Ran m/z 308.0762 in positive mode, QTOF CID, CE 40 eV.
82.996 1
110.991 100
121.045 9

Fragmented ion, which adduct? [M+H]+
Mass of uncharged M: 307.0678
Which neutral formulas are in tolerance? C8H20ClFN3O2PS (+0.9 ppm), C15H14FNO3S (+3.5 ppm), C10H21Cl2FNO2P (+5.9 ppm), C10H12F3N5OS (-8.3 ppm); 56 CHNOPSFCl formulas within 10 ppm
Which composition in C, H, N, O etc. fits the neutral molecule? C15H14FNO3S
Fragment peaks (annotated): 121.045 C8H6F+
Which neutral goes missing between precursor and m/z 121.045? C7H9NO3S
Functional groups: ester; amide; methoxy; benzene ring; thiophene; aryl fluoride
Report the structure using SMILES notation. COC(=O)C(CNC(=O)c1cccs1)c1ccc(F)cc1
